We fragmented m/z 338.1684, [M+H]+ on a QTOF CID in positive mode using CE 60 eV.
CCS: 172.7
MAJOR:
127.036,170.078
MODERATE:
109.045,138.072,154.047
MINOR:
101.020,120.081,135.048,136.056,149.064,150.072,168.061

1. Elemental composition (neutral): C17H21F2N3O2
2. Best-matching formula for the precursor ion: C17H22F2N3O2+
3. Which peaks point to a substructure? 109.045 = fluorobenzyl
4. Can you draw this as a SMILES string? c1(F)cccc(F)c1C(C(=O)N1CCN(C2CC2)C(=O)C1)N(C)C
5. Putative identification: 1-cyclopropyl-4-[2-(2,6-difluorophenyl)-2-(dimethylamino)acetyl]piperazin-2-one
